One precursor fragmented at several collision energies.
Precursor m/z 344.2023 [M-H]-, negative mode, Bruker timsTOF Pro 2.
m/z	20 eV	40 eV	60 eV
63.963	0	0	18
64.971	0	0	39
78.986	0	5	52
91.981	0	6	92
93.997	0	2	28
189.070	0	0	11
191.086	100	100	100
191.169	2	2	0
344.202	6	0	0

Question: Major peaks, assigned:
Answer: 191.086 C7H15N2O2S-; 189.070 C7H13N2O2S-; 93.997 CH4NO2S-; 91.981 CH2NO2S-; 78.986 CH3O2S-; 64.971 HO2S-; 63.963 O2S-
Question: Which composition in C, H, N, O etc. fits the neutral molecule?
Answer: C16H31N3O3S
Question: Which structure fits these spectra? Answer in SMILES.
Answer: O=S(C)(=O)NCC1CCCCN1C(=O)NC1CCCCCCC1
Question: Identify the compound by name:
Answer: N-cyclooctyl-2-(methanesulfonamidomethyl)piperidine-1-carboxamide
